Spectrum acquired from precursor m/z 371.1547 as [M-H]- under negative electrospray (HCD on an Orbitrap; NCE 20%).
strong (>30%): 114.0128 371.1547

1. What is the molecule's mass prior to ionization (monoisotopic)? 372.1620
2. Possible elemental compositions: C19H24N4O2S (-0.1 ppm), C15H27ClF2N2O4 (-2.1 ppm), C14H19F3N8O (-3.8 ppm); 40 CHNOPSFCl formulas within 5 ppm
3. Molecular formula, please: C19H24N4O2S
4. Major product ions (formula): 114.0128 C3H4N3S-
5. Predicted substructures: tertiary amine, benzene ring, morpholine, thiazole
6. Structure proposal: Cc1cccc(C(c2sc3nc(C)nn3c2O)N2CC(C)OC(C)C2)c1
